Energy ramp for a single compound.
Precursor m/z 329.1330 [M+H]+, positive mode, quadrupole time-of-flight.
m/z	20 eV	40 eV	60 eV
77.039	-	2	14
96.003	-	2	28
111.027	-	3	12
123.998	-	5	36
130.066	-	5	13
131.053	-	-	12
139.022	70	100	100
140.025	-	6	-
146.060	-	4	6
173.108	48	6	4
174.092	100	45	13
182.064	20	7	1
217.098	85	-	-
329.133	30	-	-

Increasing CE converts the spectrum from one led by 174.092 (C11H12NO+) to one led by 139.022 (C7H7OS+).
Fragments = 217.098 C12H13N2O2+; 182.064 C9H12NOS+; 174.092 C11H12NO+; 173.108 C11H13N2+; 139.022 C7H7OS+; 130.066 C9H8N+; 123.998 C6H4OS+; 111.027 C6H7S+
Formula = C18H20N2O2S
Smiles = CCc1ccc(C(=O)NCCN2CCc3ccccc3C2=O)s1
